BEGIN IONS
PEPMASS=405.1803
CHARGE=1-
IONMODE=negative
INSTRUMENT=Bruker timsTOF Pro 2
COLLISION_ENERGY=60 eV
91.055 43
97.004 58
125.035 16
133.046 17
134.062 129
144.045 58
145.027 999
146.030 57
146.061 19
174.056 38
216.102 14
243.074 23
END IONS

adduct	[M-H]-
neutral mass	406.1868
candidate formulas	C14H32FN2O8P (-1.1 ppm), C22H25F3N2O2 (+1.9 ppm), C13H27FN10S2 (+7.4 ppm), C22H31O5P (-8.2 ppm), C20H27FN4O2S (+9.1 ppm); 117 CHNOPSFCl formulas within 10 ppm
formula	C22H25F3N2O2
precursor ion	C22H24F3N2O2-
fragments	174.056 C10H8NO2-; 145.027 C7H4F3-; 144.045 C9H6NO-; 134.062 C8H8NO-; 91.055 C7H7-
groups	amide; benzene ring; trifluoromethyl
smiles	Cc1ccccc1C(=O)NC(C(=O)NC(C)c1ccc(C(F)(F)F)cc1)C(C)C
